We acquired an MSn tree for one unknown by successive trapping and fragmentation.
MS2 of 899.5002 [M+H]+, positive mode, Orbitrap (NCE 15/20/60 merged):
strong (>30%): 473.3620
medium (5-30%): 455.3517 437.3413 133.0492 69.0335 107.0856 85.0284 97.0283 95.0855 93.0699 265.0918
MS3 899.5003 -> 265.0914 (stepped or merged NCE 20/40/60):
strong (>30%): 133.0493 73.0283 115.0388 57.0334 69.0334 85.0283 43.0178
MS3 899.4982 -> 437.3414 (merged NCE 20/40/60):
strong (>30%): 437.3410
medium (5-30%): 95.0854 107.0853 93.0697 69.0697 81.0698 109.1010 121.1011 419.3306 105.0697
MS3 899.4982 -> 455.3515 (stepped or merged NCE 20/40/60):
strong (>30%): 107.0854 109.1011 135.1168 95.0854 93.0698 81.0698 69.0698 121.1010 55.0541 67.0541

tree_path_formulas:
C46H75O17+ -(C16H30O15)-> C30H45O2+
C46H75O17+ -(C16H28O14)-> C30H47O3+
Q: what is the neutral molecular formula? C46H74O17. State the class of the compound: Lipids and lipid-like molecules > Prenol lipids. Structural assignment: CC(C)=CC1COC23CC4(CO2)C(CCC2C5(C)CCC(OC6OCC(O)C(OC7OC(CO)C(O)C(O)C7O)C6OC6OC(CO)C(O)C6O)C(C)(C)C5CCC24C)C3C1(C)O. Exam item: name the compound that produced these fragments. Bacopasaponin C. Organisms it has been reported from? Bacopa monnieri, Bacopa crenata.
